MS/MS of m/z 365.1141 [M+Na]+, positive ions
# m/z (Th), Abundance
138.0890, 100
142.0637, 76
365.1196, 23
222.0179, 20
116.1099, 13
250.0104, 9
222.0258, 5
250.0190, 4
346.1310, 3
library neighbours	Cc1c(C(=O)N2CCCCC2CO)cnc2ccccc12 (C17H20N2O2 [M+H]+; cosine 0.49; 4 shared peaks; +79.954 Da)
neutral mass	342.1249
candidate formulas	C15H22N2O5S (-0.2 ppm), C15H19FN2O6 (+6.3 ppm), C18H24ClFOS (+8.3 ppm); 75 CHNOPSFCl formulas within 10 ppm
formula	C15H22N2O5S
precursor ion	C15H22N2NaO5S+
rdbe	6
groups	carboxylic acid; methoxy; sulfonamide; benzene ring; piperidine
smiles	COC1CCN(S(=O)(=O)NC(Cc2ccccc2)C(=O)O)CC1
instrument	Bruker timsTOF Pro 2
collision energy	20 eV
ccs	183.3
